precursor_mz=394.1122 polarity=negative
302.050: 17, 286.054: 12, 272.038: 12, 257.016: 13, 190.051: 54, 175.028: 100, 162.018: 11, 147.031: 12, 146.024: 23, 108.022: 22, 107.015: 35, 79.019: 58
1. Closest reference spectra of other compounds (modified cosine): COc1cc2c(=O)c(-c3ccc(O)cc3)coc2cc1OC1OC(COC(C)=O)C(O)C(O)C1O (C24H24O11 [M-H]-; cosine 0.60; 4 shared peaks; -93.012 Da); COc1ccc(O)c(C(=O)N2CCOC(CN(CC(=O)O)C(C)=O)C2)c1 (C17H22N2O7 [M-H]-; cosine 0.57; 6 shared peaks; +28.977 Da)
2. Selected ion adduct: [M-H]-
3. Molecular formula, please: C22H21NO4S
4. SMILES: O=C(c1cc(OCc2ccccc2)ccc1O)N1CCOC(c2ccsc2)C1
5. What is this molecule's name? 4-(benzyloxy)-2-[2-(thiophen-3-yl)morpholine-4-carbonyl]phenol
6. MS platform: Bruker timsTOF Pro 2
7. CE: 60 eV
8. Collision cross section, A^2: 202.3
